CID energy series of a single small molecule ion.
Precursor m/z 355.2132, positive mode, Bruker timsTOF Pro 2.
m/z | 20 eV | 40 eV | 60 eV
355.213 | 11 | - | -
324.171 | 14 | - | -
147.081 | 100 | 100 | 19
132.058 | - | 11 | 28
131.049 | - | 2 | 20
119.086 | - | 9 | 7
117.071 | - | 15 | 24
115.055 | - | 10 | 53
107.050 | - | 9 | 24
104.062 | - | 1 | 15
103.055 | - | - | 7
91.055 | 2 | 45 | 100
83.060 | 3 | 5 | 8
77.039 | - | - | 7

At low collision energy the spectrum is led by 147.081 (C10H11O+); at high energy, 91.055 (C7H7+) takes over.
Adduct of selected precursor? [M+H]+. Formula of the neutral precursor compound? C20H26N4O2. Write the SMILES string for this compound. COc1ccccc1C=CCNC1CCC(=O)N(C)C1c1nccn1C.
